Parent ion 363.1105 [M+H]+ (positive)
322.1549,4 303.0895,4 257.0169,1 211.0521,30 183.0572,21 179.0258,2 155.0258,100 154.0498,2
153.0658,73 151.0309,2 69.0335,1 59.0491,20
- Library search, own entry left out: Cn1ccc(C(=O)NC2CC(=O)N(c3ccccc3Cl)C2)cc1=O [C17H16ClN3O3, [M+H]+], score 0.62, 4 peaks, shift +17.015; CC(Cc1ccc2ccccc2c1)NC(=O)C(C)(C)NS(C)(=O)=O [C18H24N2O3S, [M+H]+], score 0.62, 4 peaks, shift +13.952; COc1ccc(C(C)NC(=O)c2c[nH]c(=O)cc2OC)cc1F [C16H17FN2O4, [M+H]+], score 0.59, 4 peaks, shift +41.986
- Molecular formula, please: C18H19ClN2O4
- Groups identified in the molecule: ester; amide; methoxy; benzene ring; aryl chloride
- Structure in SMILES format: CCC(NC(=O)c1cc(C2CC2)on1)(C(=O)OC)c1ccc(Cl)cc1
- Which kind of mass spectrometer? Orbitrap ID-X
- Energy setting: NCE 15%
